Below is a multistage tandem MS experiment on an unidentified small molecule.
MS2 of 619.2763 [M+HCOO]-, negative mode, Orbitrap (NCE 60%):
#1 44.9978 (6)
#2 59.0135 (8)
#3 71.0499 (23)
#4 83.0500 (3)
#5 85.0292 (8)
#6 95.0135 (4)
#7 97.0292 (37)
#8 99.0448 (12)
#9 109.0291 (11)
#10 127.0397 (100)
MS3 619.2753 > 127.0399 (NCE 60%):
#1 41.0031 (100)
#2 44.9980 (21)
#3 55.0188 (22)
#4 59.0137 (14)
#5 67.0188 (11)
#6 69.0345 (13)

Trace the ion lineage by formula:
C32H43O12- -(C26H36O9)-> C6H7O3-
Formula	C31H42O10
Class	Steroids and steroid derivatives / Steroid lactones
Smiles	CC(=O)OC1CC(C)OC2OC3CC4CCC5C(CCC6(C)C(C7=CC(=O)OC7)CCC56O)C4(C=O)CC3OC12O
Name	Asclepin
